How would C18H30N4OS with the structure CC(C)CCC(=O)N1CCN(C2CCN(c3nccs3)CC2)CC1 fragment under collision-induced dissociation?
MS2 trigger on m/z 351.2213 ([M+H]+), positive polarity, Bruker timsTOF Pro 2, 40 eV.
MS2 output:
Large (over 30%) | 113.018; 167.064
Medium (5 to 30%) | 115.014; 139.033
Small (up to 5%) | 81.070; 86.006; 99.092; 169.062; 253.148
Collision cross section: 184.2
